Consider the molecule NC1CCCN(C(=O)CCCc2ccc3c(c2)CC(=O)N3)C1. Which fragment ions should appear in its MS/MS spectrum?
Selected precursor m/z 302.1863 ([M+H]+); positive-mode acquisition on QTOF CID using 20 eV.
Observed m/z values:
{"peaks": {"302.187": 100,"285.160": 47,"202.087": 69,"191.064": 3,"101.108": 8,"84.081": 76}}
